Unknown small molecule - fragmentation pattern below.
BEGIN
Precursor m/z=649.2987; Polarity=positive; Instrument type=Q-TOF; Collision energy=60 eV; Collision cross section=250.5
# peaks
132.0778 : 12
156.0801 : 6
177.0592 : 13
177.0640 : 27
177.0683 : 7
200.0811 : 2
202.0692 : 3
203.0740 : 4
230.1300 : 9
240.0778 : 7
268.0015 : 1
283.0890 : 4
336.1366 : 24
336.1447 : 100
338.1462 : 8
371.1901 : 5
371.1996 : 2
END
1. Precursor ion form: [2M+Na]+
2. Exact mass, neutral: 313.1539
3. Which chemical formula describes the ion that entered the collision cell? C32H38N10NaO4+
4. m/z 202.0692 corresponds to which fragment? C7H9N5NaO+
5. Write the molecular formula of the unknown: C16H19N5O2
6. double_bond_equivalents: 10
7. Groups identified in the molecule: amide, benzene ring, pyrrolidine
8. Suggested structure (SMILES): Cc1ccc(-n2nnc(C(=O)N3CCCC3C(N)=O)c2C)cc1
